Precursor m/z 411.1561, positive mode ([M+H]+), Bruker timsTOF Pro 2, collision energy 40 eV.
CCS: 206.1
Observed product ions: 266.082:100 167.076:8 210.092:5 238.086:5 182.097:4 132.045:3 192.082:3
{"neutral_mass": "410.1478", "precursor_ion": "C22H23N2O6+", "fragments": "266.082 C16H12NO3+; 238.086 C15H12NO2+; 210.092 C14H12NO+; 182.097 C13H12N+; 132.045 C8H6NO+", "formula": "C22H22N2O6", "rdbe": "13", "groups": "carboxylic acid; amide; alcohol; benzene ring; piperidine", "smiles": "O=C(Nc1cccc(C(=O)N2CCC(O)(C(=O)O)CC2)c1)C1Cc2ccccc2O1"}
